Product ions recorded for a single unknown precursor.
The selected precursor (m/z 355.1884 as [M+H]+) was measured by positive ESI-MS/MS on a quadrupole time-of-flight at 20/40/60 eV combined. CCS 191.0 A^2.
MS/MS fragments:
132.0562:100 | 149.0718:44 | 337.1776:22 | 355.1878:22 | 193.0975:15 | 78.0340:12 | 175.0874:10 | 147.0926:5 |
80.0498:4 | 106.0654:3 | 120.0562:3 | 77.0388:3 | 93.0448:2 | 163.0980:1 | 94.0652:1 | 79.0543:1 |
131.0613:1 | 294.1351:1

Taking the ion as [M+H]+, the neutral mass is 355.1884 - 1.0073 = 354.1811 Da.
Got 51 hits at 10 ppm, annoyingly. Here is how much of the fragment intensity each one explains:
C15H23FN6O3 -1.3 ppm, 100%
C18H22N6O2 +2.0 ppm, 100%
C16H27N4O3P -2.7 ppm, 100%
C17H27ClN4O2 -3.2 ppm, 100%
C17H26N2O6 +5.8 ppm, 100%
On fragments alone C18H22N6O2 and C17H26N2O6 are a draw. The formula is C18H22N6O2 (+2.0 ppm, RDBE 11).
Interpreting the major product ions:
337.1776 C18H21N6O+, loss of water (H2O)
193.0975 C10H13N2O2+, loss of C8H10N4
175.0874 C10H11N2O+, loss of C8H12N4O
149.0718 C8H9N2O+, loss of C10H14N4O
147.0926 C9H11N2+, loss of C9H12N4O2
132.0562 C7H6N3+, loss of C11H17N3O2
106.0654 C7H8N+, loss of C11H15N5O2
78.0340 C5H4N+, loss of C13H19N5O2
Match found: C18H22N6O2 / CC1Cc2c(nn(C)c2C(=O)N(C)Cc2nnc3ccccn23)C(C)O1
